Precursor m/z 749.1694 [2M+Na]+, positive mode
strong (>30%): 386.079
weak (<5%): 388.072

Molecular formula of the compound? C18H19Cl2N3O
Annotate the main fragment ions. 386.079 C18H19Cl2N3NaO+
Which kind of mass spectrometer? Bruker timsTOF Pro 2
Energy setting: 40 eV
Collision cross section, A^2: 273.6
